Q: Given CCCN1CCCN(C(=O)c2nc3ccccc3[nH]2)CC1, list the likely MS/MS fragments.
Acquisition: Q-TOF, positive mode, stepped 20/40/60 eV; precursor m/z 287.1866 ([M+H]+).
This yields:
major (30-100%): m/z 145.0404	169.1344	174.0670	202.0984	287.1875
moderate (5-30%): m/z 90.0346	98.0972	100.1129	117.0454	119.0611	200.0827	228.1142	244.1453
minor (0-5%): m/z 127.0875	145.0770	230.1298
